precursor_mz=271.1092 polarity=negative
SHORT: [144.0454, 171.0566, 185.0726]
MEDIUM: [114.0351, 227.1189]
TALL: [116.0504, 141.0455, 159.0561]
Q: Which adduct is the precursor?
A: [M-H]-
Q: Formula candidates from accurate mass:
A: C15H16N2O3 (+1.4 ppm), C10H19F3N2OS (-2.0 ppm), C13H21O4P (-4.7 ppm), C9H17N6O2P (+5.2 ppm); 27 CHNOPSFCl formulas within 10 ppm
Q: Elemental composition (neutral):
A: C15H16N2O3
Q: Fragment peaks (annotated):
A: 159.0561 C9H7N2O-, 141.0455 C9H5N2-, 116.0504 C8H6N-
Q: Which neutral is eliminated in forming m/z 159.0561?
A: C6H8O2
Q: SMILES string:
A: O=C(O)CC1CCCN1C(=O)c1cccc2cc[nH]c12
Q: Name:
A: 2-[1-(1H-indole-7-carbonyl)pyrrolidin-2-yl]acetic acid
Q: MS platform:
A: Bruker timsTOF Pro 2
Q: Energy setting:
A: 40 eV
Q: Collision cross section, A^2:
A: 162.3
